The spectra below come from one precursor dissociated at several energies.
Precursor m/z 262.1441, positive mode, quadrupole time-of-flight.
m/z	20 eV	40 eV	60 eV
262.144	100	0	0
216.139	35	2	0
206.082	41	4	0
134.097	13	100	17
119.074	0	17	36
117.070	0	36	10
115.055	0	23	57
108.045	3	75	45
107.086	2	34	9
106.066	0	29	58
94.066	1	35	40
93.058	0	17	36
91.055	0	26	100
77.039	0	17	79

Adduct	[M+H]+
Fragments	216.139 C14H18NO+; 206.082 C11H12NO3+; 134.097 C9H12N+; 119.074 C8H9N+; 117.070 C9H9+; 115.055 C9H7+; 107.086 C8H11+; 106.066 C7H8N+
Formula	C15H19NO3
Smiles	C=CCCC(=O)Nc1ccc(C(C)(C)C(=O)O)cc1
